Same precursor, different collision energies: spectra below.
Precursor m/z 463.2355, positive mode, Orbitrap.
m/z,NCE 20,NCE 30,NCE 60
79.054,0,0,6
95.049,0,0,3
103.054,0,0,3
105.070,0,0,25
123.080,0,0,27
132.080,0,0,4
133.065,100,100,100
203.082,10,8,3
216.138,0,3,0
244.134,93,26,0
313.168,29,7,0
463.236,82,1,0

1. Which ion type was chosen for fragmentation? [M+H]+
2. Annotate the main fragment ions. 313.168 C17H21N4O2+, 244.134 C15H18NO2+, 133.065 C9H9O+, 105.070 C8H9+
3. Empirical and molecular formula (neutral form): C26H30N4O4
4. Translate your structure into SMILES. Cc1cc(C)cc(C(=O)N2CCCC(C(=O)NCc3cccc(C4(C)NC(=O)NC4=O)c3)C2)c1
